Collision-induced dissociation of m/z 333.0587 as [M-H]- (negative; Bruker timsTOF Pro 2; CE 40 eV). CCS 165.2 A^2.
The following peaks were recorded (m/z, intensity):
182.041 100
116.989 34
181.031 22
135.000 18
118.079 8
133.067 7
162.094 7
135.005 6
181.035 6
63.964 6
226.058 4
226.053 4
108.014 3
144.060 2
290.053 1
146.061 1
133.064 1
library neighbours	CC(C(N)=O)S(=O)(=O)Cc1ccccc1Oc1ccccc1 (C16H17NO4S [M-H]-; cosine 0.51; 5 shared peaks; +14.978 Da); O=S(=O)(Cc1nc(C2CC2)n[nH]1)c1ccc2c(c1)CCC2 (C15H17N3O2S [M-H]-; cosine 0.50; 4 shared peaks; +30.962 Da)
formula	C12H18N2O5S2
precursor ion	C12H17N2O5S2-
groups	amide; sulfone; sulfonamide; benzene ring
smiles	O=S(=O)(Cc1cccc(S(=O)(=O)N(C)C)c1)C(C)C(N)=O
name	2-{[3-(dimethylsulfamoyl)phenyl]methanesulfonyl}propanamide
